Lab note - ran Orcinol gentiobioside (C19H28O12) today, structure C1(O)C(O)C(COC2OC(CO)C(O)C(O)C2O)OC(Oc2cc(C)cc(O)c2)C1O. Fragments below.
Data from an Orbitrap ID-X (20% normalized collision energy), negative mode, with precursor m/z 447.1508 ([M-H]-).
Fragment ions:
mass:
59.0132 71.0132 87.0081 89.0237 101.0237 113.0237 119.0342 123.0444 125.0236 131.0341 143.0340 149.0447 161.0446 179.0551 221.0655 245.0655 263.0761 323.0972 447.1499
I(rel):
266 206 34 516 325 182 364 89 262 77 170 47 160 376 332 39 141 999 702
ann:
[C2H3O2-] [C3H3O2-] [C3H3O3-] [C3H5O3-] [C4H5O3-] [C5H5O3-] [C4H7O4-] [C7H7O2-] [C6H5O3-] [C5H7O4-] [C6H7O4-] [C5H9O5-] [C6H9O5-] [C6H11O6-] [C8H13O7-] [C10H13O7-] [C10H15O8-] [C12H19O10-] [C19H27O12-]
